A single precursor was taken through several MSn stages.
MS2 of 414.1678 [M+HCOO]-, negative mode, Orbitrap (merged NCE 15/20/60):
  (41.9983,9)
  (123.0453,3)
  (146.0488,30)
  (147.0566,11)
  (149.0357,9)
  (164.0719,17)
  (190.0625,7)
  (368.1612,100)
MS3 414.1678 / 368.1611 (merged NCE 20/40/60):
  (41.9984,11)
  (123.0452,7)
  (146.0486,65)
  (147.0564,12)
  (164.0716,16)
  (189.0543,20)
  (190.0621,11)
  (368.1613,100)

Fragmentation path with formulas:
C21H24N3O6-, minus CH2O2 gives C20H22N3O4-
Based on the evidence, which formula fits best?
C20H23N3O4
Identify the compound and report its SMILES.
COc1cc(C)c(C(C)NC(=O)c2ccc3[nH]c(=O)n(C)c3c2)cc1OC
